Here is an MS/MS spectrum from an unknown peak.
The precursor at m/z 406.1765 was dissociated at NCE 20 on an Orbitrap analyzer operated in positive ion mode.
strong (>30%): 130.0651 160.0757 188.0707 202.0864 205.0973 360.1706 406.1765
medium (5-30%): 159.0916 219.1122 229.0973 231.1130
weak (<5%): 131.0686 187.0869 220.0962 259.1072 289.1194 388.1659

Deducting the [M+H]+ adduct from the precursor gives 406.1765 - 1.0073 = 405.1692 Da.
Against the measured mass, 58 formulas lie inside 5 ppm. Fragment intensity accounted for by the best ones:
C23H23N3O4 +0.9 ppm, 98%
C18H24ClN7O2 +3.0 ppm, 99%
C17H24N7O3P +3.5 ppm, 99%
Equal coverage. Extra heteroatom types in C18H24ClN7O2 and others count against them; C23H23N3O4 stands (+0.9 ppm, RDBE 14).
What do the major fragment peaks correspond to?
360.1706 C22H22N3O2+, loss of formic acid (or H2O + CO) (CH2O2)
229.0973 C13H13N2O2+, loss of C10H11NO2
205.0973 C11H13N2O2+, loss of C12H11NO2
202.0864 C12H12NO2+, loss of C11H12N2O2
188.0707 C11H10NO2+, loss of C12H14N2O2
160.0757 C10H10NO+, loss of C13H14N2O3
130.0651 C9H8N+, loss of C14H16N2O4; indolylmethyl (quinolinium)
Parts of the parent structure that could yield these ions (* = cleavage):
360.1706 *C(Cc1c[nH]c2ccccc12)NC(=O)CCn1ccc2cc(OC)ccc21
205.0973 *NC(Cc1c[nH]c2ccccc12)C(=O)O
202.0864 *C(=O)CCn1ccc2cc(OC)ccc21
188.0707 *C(Cc1c[nH]c2ccccc12)C(=O)O
Conclusion: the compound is c1(OC)ccc2c(ccn2CCC(=O)NC(Cc2c[nH]c3ccccc23)C(=O)O)c1, formula C23H23N3O4.
